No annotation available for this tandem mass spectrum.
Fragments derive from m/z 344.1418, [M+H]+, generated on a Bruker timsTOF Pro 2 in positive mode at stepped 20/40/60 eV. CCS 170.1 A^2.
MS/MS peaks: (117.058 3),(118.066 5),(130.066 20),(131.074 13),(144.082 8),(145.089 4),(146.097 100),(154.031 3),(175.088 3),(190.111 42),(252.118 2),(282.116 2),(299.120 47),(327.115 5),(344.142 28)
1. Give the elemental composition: C18H18FN3O3
2. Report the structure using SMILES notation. CC1CC(C(N)=O)c2ccccc2N1Cc1c(F)cccc1[N+](=O)[O-]
